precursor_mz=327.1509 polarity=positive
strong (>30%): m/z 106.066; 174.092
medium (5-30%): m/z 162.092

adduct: [M+H]+
neutral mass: 326.1431
formula: C19H19FN2O2
precursor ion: C19H20FN2O2+
smiles: C1(C(=O)Nc2ccc(CNC(=O)Cc3cccc(F)c3)cc2)CC1
name: N-(4-{[2-(3-fluorophenyl)acetamido]methyl}phenyl)cyclopropanecarboxamide
instrument: Bruker timsTOF Pro 2
collision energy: 20/40/60 eV combined
ccs: 180.7
